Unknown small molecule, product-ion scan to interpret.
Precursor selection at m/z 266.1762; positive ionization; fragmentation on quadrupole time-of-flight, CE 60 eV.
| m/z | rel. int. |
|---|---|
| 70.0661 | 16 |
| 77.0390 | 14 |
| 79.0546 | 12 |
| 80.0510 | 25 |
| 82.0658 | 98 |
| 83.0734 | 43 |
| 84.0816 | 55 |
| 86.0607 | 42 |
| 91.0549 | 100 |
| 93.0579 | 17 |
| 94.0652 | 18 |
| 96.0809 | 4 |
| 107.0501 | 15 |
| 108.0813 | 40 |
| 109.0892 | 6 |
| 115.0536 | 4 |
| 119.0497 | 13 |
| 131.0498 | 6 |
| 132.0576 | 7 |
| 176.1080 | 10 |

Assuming [M+H]+, subtracting the adduct gives 266.1762 - 1.0073 = 265.1689 Da for the neutral.
With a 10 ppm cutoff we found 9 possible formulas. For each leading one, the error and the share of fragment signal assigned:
C15H23NO3 +4.3 ppm, 94%
C13H20FN5 -5.1 ppm, 78%
C10H21F2N5O -9.4 ppm, 59%
The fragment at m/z 86.0607 argues against C13H20FN5, since only C15H23NO3 gives a fit, namely C4H8NO+.
Since C15H23NO3 explains more fragment intensity than any rival, it was chosen (+4.3 ppm, RDBE 5).
Interpreting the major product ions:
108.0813 C7H10N+, loss of C8H14O3
91.0549 C7H7+, loss of C8H17NO3
86.0607 C4H8NO+, loss of C11H16O2
84.0816 C5H10N+, loss of C10H14O3
83.0734 C5H9N+, loss of C10H15O3
82.0658 C5H8N+, loss of C10H16O3
80.0510 C5H6N+, loss of C10H18O3
Confirmed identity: 1-ethoxy-3-(3-phenoxypyrrolidin-1-yl)propan-2-ol, C15H23NO3, CCOCC(O)CN1CCC(Oc2ccccc2)C1
